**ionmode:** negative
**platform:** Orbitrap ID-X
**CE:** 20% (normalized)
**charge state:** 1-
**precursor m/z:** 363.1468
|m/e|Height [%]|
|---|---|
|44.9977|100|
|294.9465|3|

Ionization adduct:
[M+HCOO]-
Which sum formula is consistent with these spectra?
C16H19FN4O2
Any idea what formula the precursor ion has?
C17H20FN4O4-
Which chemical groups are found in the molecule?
lactam; alcohol; benzene ring; aryl fluoride
Which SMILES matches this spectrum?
Cc1cc(F)ccc1C(O)Cn1cc(CN2CCCC2=O)nn1
